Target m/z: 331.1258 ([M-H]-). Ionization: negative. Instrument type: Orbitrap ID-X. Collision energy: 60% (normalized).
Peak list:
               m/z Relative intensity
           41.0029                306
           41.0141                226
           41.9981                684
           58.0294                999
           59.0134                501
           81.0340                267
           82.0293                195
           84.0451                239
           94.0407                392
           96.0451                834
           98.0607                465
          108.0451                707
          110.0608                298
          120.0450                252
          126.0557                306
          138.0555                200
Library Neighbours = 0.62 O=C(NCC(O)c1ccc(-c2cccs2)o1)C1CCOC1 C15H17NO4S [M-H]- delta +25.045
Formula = C12H20N4O7
Rdbe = 5
Class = Carboxylic acid derivatives
Name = Zanamivir
Smiles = CC(=O)NC1C(N=C(N)N)C=C(C(=O)O)OC1C(O)C(O)CO
